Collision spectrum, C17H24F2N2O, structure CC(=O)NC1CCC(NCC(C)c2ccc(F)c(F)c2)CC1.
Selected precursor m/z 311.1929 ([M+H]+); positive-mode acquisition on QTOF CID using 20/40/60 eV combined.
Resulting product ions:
79.0542 (67) C6H7+, 81.0699 (221) C6H9+, 98.0966 (139) C6H12N+, 127.0358 (513) C7H5F2+, 140.1076 (120) C8H14NO+, 155.0672 (91) C9H9F2+, 252.1559 (35) C15H20F2N+, 311.1935 (999) C17H25F2N2O+
